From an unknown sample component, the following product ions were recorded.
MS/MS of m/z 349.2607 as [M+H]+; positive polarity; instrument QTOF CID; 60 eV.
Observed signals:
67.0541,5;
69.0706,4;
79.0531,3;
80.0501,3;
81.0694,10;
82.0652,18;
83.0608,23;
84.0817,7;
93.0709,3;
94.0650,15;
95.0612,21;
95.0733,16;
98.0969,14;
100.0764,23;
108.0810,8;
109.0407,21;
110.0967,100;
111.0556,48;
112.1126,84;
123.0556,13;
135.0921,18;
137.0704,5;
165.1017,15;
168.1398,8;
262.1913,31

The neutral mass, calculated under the [M+H]+ assumption, is 349.2607 - 1.0073 = 348.2534 Da.
10 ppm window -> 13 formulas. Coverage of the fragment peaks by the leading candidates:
C19H32N4O2 +2.6 ppm, 86%
C12H29FN10O +7.0 ppm, 84%
C14H30F2N8 -7.8 ppm, 64%
C24H32N2 -9.0 ppm, 64%
C17H31F3N4 +9.6 ppm, 66%
Result: C19H32N4O2 (+2.6 ppm, RDBE 6). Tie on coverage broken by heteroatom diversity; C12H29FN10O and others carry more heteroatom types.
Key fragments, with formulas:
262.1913 C15H24N3O+, loss of morpholine (C4H9NO)
112.1126 C7H14N+, loss of C12H19N3O2
111.0556 C5H7N2O+, loss of C14H26N2O
110.0967 C7H12N+, loss of C12H21N3O2
83.0608 C4H7N2+, loss of C15H26N2O2
Pretty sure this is Cn1nccc1C1OCCC1CN1CCC(CN2CCOCC2)CC1 - formula checks out as C19H32N4O2.
